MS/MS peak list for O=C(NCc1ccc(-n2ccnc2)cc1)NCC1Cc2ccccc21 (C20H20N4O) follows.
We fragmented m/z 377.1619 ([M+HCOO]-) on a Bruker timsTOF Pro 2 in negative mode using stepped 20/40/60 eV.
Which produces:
strong (>30%): 331.1571 [C20H19N4O-] 215.0936 [C11H11N4O-]
medium (5-30%): 143.0608 [C9H7N2-] 105.0718 [C8H9-]
weak (<5%): 198.0684 [C11H8N3O-] 132.0799 [C9H10N-]
